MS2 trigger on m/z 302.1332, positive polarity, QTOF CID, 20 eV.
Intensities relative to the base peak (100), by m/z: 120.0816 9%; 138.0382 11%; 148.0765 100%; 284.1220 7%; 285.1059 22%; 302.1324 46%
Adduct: [M+H]+
Candidate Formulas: C8H21ClFN7S (+2.5 ppm), C16H19N3OS (+3.5 ppm), C14H21FNO3P (+5.4 ppm); 31 CHNOPSFCl formulas within 10 ppm
Formula: C16H19N3OS
Precursor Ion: C16H20N3OS+
Smiles: n1c(CNC(=O)c2cccc(N(C)C)c2)csc1C1CC1
